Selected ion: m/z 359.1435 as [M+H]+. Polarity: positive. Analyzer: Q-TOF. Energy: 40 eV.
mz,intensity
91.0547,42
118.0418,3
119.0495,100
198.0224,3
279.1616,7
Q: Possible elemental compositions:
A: C12H22N8OS2 (+1.2 ppm), C17H16F2N6O (+2.4 ppm), C19H22N2O3S (+3.1 ppm); 89 CHNOPSFCl formulas within 10 ppm
Q: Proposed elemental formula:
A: C19H22N2O3S
Q: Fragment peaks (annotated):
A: 279.1616 C19H21NO+; 119.0495 C8H7O+; 91.0547 C7H7+
Q: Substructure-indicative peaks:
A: 91.0547 = benzyl/tropylium
Q: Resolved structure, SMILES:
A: NS(=O)(=O)Cc1cccc(C(=O)N2CCC(c3ccccc3)CC2)c1
